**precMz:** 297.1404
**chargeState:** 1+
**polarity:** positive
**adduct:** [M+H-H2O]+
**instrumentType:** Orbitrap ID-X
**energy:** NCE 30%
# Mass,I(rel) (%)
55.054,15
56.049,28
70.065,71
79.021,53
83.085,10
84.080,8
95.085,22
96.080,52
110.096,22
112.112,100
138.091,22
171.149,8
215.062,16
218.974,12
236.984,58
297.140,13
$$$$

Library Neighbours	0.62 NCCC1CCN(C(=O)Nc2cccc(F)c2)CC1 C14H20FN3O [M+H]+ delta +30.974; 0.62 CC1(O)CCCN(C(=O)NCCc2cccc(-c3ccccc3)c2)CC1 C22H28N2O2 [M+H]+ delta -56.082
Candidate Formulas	C11H19FN8S (-0.2 ppm), C13H22F4N2S (-0.9 ppm), C15H20F2N2O3 (-1.6 ppm), C12H27ClN2O3S (+1.9 ppm), C15H23ClF4 (+4.0 ppm); 21 CHNOPSFCl formulas within 5 ppm
Formula	C15H20F2N2O3
Fragments	112.112 C7H14N+; 110.096 C7H12N+; 96.080 C6H10N+; 70.065 C4H8N+; 56.049 C3H6N+
Diagnostic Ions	84.080 = tetrahydropyridinium (piperidine type)
Smiles	CCC1(O)CCN(C(=O)Nc2cc(F)c(F)cc2OC)CC1
